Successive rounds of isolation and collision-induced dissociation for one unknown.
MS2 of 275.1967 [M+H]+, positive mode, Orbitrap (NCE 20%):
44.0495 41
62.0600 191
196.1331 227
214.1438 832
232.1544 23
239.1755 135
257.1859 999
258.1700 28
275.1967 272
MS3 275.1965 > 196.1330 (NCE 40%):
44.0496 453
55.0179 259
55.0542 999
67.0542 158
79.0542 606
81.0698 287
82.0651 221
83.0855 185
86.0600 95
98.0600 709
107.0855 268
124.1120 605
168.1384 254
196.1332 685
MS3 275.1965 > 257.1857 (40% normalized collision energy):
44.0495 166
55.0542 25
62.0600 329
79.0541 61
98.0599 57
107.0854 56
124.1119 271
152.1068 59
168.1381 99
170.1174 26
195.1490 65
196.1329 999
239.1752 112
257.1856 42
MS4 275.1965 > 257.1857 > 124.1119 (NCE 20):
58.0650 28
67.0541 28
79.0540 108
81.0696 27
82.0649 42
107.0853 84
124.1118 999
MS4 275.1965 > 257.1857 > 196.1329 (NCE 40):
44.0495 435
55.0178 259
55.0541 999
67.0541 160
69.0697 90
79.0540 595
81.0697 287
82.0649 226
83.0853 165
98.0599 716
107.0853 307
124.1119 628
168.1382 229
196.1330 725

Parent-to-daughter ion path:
C13H27N2O4+ -(C2H9NO2)-> C11H18NO2+
C13H27N2O4+ -(H2O)-> C13H25N2O3+ -(C5H11NO3)-> C8H14N+
C13H27N2O4+ -(H2O)-> C13H25N2O3+ -(C2H7NO)-> C11H18NO2+
Predicted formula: C13H26N2O4. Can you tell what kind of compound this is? Organic nitrogen compounds > Organonitrogen compounds > Amines. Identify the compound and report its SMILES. O=C(CCCCCCCC(=O)NCCO)NCCO. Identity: Adelmidrol.
